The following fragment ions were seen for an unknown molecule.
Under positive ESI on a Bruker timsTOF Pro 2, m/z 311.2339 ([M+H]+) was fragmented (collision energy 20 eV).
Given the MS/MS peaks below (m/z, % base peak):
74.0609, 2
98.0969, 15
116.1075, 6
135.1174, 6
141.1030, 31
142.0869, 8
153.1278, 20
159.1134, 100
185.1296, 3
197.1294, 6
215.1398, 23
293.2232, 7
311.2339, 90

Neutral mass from [M+H]+: 311.2339 - 1.0073 = 310.2266 Da.
Accurate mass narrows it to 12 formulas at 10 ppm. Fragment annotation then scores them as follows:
C10H30N8OS +1.0 ppm, 26%
C17H30N2O3 +3.2 ppm, 99%
C15H32F2N2S +3.9 ppm, 17%
C11H31N6O2P +6.5 ppm, 56%
C10H27FN8O2 +8.1 ppm, 56%
Fragment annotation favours C17H30N2O3, with a +3.2 ppm error and RDBE of 4.
Formulas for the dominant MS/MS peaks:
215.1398 C10H19N2O3+, loss of C7H12
159.1134 C7H15N2O2+, loss of C10H16O
153.1278 C10H17O+, loss of C7H14N2O2
141.1030 C7H13N2O+, loss of C10H18O2
98.0969 C6H12N+, loss of C11H19NO3
Fragment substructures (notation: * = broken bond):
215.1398 *OCCC(*)NC(=O)N1CCCC(C)(O)C1
159.1134 *NC(=O)N1CCCC(C)(O)C1
153.1278 *C1CCOC2(CCCCC2)C1
141.1030 *NC(=O)N1CCCC(*)(C)C1
Conclusion: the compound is C1C(NC(=O)N2CCCC(C)(O)C2)CCOC12CCCCC2, formula C17H30N2O3.
The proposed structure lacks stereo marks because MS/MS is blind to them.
